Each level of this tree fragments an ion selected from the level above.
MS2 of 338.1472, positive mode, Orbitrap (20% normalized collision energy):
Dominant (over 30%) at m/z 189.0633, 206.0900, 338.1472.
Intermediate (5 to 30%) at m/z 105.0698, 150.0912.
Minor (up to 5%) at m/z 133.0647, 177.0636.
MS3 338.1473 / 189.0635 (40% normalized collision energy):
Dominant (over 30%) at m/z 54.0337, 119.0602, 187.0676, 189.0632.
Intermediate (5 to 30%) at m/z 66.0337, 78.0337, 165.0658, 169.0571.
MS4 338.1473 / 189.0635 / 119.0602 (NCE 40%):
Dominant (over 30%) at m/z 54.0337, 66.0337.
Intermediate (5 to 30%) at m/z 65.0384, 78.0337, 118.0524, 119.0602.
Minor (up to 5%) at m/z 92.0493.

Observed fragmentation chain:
C17H19F3N3O+, minus C9H11NO gives C8H8F3N2+, minus CHF3 gives C7H7N2+
ADDUCT: [M+H]+
FORMULA: C17H18F3N3O
SMILES: Cc1cc(C(F)(F)F)nc(CCNC(=O)CCc2ccccc2)n1
